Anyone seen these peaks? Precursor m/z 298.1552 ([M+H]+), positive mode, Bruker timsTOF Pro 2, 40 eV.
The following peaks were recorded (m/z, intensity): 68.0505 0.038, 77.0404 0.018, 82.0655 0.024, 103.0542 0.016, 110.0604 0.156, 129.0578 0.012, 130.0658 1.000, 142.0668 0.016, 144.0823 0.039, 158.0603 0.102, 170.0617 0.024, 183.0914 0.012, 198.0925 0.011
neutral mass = 297.1477
precursor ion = C17H20N3O2+
formula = C17H19N3O2
groups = amide; benzene ring; indole
smiles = Cc1noc(C)c1CN(C)C(=O)Cc1c[nH]c2ccccc12
